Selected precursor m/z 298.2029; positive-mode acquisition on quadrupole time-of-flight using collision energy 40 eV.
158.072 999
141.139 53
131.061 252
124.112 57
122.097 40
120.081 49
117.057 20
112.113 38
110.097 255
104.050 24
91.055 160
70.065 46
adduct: [M+H]+
formula: C17H23N5
fragments: 158.072 C9H8N3+, 141.139 C8H17N2+, 124.112 C8H14N+, 110.097 C7H12N+, 91.055 C7H7+
smiles: c1ccc(C(NCC2CCN(C3CC3)C2)c2nnc[nH]2)cc1
